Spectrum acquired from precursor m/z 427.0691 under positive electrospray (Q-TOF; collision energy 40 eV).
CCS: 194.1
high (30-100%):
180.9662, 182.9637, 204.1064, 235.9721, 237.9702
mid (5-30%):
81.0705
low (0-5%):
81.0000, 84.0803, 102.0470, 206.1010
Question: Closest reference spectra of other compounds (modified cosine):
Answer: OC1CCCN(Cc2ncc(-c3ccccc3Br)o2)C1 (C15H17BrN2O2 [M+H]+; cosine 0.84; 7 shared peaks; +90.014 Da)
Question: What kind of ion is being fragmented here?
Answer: [M+H]+
Question: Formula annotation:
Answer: C18H23BrN2O3S
Question: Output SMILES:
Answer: CN(Cc1ncc(-c2cccc(Br)c2)o1)C1CCCCC1S(C)(=O)=O
